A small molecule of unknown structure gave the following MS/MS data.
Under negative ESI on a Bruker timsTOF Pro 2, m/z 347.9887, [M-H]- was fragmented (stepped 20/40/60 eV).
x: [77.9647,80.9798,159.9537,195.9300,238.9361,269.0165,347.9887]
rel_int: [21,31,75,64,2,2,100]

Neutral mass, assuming [M-H]-: 347.9887 + 1.0073 = 348.9960 Da.
Taking C11H12ClN3O4S2 from the 113 candidates at 10 ppm (+0.6 ppm error, RDBE 7).
Main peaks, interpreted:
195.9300 C4H3ClNO2S2-, loss of C7H8N2O2
159.9537 C4H2NO2S2-, loss of C7H9ClN2O2
80.9798 C4HS-, loss of C7H10ClN3O4S
77.9647 NO2S-, loss of C11H11ClN2O2S
The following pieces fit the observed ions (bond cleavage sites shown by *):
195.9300 *c1cc(Cl)sc1S(N)(=O)=O
159.9537 *c1cc(*)c(S(N)(=O)=O)s1
77.9647 *S(N)(=O)=O
Final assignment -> 5-chloro-N-[(3,5-dimethyl-1,2-oxazol-4-yl)methyl]-2-sulfamoylthiophene-3-carboxamide, C11H12ClN3O4S2, Cc1noc(C)c1CNC(=O)c1cc(Cl)sc1S(N)(=O)=O
